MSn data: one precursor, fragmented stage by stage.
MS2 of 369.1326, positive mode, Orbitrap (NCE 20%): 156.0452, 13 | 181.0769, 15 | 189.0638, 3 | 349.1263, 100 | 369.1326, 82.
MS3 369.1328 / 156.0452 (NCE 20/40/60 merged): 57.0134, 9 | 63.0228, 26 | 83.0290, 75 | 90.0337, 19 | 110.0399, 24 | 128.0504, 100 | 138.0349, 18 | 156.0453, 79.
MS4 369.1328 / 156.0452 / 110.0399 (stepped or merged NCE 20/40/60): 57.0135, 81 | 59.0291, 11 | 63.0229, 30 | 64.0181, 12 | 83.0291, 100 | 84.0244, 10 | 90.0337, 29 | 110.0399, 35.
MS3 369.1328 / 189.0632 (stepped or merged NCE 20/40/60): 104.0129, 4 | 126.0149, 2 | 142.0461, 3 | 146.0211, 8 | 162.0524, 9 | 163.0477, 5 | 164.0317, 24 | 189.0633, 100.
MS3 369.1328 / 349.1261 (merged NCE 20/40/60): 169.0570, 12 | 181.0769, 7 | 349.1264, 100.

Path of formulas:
C17H17F4N4O+, minus C7H11F4N3 gives C10H6NO+
C17H17F4N4O+, minus C9H9FN2O gives C8H8F3N2+
C17H17F4N4O+, minus FH gives C17H16F3N4O+
Q: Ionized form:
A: [M+H]+
Q: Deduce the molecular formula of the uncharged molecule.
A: C17H16F4N4O
Q: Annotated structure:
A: Cc1cnc(C(=O)N2CCN(c3ccc(C(F)(F)F)cn3)CC2)c(F)c1
